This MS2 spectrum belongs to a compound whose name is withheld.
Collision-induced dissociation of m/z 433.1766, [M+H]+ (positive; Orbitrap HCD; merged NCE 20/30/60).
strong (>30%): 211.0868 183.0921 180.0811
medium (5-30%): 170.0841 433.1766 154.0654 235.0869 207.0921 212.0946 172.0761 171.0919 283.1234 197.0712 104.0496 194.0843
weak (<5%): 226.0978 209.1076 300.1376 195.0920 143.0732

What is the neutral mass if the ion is [M+H]+? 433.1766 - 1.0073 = 432.1693 Da.
Formula: C26H20N6O, -1.2 ppm, RDBE 20 (one of 91 candidates at 5 ppm).
Assign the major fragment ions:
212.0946 C13H12N2O+, loss of C13H9N4
211.0868 C13H11N2O+, loss of C13H10N4
197.0712 C12H9N2O+, loss of C14H12N4
183.0921 C12H11N2+, loss of C14H10N4O
171.0919 C11H11N2+, loss of C15H10N4O
170.0841 C11H10N2+, loss of C15H11N4O
154.0654 C11H8N+, loss of C15H13N5O
Fragment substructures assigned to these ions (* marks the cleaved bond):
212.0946 *CC(=O)Nc1ccc(-c2ccccc2)cn1
211.0868 *CC(=O)Nc1ccc(-c2ccccc2)cn1
197.0712 *C(=O)Nc1ccc(-c2ccccc2)cn1
171.0919 *Nc1ccc(-c2ccccc2)cn1
The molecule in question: IWP-O1 (C26H20N6O), SMILES O=C(Cn1nnc(-c2ccncc2)c1-c1ccccc1)Nc1ccc(-c2ccccc2)cn1.
